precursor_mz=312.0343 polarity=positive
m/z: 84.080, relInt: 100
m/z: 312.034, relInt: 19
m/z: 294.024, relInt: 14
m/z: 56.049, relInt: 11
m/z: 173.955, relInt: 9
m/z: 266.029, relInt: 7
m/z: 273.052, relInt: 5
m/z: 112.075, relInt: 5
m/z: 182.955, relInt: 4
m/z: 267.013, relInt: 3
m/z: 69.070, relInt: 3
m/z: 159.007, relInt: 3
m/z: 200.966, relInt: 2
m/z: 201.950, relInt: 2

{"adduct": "[M+H]+", "formula": "C12H14BrN3O2", "precursor_ion": "C12H15BrN3O2+", "smiles": "O=C(NC1CCCCNC1=O)c1ccc(Br)cn1", "instrument": "Orbitrap ID-X", "collision_energy": "NCE 20/30/60 merged"}
